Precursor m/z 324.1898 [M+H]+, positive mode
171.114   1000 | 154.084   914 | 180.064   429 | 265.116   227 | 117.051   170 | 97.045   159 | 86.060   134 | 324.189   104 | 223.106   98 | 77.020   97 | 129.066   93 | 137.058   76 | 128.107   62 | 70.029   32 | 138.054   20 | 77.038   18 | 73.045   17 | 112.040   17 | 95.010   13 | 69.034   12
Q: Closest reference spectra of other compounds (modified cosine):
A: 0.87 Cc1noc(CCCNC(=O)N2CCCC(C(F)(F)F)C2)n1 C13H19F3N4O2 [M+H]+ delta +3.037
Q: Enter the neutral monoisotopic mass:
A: 323.1821
Q: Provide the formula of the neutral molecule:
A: C14H24F3N3O2
Q: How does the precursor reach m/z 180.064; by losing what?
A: C7H16N2O
Q: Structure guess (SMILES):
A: CC(C)NC(=O)CC(C)NC(=O)N1CCCC(C(F)(F)F)C1
Q: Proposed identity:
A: N-(propan-2-yl)-3-{[3-(trifluoromethyl)piperidine-1-carbonyl]amino}butanamide
Q: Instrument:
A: Bruker timsTOF Pro 2
Q: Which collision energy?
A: 20/40/60 eV combined
Q: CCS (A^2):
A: 173.3
